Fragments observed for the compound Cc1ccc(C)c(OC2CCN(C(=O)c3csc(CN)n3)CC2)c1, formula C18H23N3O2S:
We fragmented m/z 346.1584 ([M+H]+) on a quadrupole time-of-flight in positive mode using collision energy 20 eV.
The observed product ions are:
- Dominant, 30-100%: 346.1587 [C18H24N3O2S+]; 224.0858 [C10H14N3OS+]
- Intermediate, 5-30%: 141.0122 [C5H5N2OS+]; 329.1325 [C18H21N2O2S+]; 207.0590 [C10H11N2OS+]; 246.0587; 275.0856; 170.0387 [C6H8N3OS+]
- Minor, 0-5%: 264.0698 [C16H12N2S+]; 126.0016 [C5H4NOS+]
CCS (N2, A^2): 188.2
